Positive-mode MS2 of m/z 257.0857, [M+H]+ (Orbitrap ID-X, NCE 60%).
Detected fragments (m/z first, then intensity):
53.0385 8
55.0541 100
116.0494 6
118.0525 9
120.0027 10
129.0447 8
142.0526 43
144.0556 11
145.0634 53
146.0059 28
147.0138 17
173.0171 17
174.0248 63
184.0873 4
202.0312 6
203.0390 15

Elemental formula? C13H12N4S. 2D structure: C=C(C)CSc1nnc2c(n1)[nH]c1ccccc12. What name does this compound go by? Rbin-1.
